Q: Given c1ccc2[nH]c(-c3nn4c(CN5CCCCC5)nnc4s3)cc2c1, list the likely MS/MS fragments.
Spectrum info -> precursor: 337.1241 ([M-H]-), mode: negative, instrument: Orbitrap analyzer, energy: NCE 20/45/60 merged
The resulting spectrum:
ProductMz    Relative
-------------------------
57.9752      6
141.0453     100
155.0483     21
196.0780     4
253.0420     9
337.1240     94
